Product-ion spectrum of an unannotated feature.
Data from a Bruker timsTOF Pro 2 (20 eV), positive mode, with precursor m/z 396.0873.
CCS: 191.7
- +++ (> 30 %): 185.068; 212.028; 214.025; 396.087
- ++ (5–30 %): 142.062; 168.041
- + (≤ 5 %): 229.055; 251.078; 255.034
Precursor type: [M+H]+
Which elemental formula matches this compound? C16H15ClFN5O4
Can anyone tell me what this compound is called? N-[1-(4-chloro-3-fluorophenyl)-5-oxopyrrolidin-3-yl]-6,8-dioxo-2,5,7-triazaspiro[3.4]octane-2-carboxamide
Enter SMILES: O=C1NC(=O)C2(CN(C(=O)NC3CC(=O)N(c4ccc(Cl)c(F)c4)C3)C2)N1
